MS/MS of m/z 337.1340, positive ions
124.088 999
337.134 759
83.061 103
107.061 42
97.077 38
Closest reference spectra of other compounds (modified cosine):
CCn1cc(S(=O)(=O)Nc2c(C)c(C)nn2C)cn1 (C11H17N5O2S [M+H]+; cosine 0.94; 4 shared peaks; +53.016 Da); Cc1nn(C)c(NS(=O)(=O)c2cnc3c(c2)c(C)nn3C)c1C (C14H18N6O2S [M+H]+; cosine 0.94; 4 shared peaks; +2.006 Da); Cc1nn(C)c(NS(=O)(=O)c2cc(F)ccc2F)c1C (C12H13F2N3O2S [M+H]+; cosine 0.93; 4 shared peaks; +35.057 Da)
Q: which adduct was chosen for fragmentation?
[M+H]+
Assigned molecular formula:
C15H20N4O3S
Determine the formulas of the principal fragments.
124.088 C6H10N3+; 107.061 C6H7N2+; 97.077 C5H9N2+
SMILES:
c1(C)nn(C)c(NS(=O)(=O)c2ccc(NC(=O)CC)cc2)c1C
Instrument:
Bruker timsTOF Pro 2
Collision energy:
stepped 20/40/60 eV
Collision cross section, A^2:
181.0
